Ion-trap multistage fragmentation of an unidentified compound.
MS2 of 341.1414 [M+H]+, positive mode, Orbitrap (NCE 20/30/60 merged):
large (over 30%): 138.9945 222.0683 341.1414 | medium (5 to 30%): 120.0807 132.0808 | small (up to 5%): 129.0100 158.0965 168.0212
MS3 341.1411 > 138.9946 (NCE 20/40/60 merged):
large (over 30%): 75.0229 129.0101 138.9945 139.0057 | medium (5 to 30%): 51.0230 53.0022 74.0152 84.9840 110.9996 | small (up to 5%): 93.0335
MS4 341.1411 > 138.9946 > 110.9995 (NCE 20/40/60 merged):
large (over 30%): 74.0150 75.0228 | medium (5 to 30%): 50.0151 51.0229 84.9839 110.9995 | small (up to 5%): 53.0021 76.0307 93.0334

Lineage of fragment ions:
C20H22ClN2O+ -(C13H18N2)-> C7H4ClO+ -(CO)-> C6H4Cl+
1. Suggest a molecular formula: C20H21ClN2O
2. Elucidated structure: O=C(c1cccc(Cl)c1)N1CCC(N2CCc3ccccc32)CC1
3. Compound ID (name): 1-[1-(3-CHLOROBENZOYL)PIPERIDIN-4-YL]-2,3-DIHYDRO-1H-INDOLE
